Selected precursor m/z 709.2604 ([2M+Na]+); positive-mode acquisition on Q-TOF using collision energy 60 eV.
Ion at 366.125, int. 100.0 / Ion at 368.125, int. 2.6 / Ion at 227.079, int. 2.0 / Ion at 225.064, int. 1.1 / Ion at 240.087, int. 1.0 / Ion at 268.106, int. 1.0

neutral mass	343.1354
formula	C18H21N3O2S
smiles	CN(CC(=O)Nc1cccc(N2CCCC2=O)c1)Cc1ccsc1
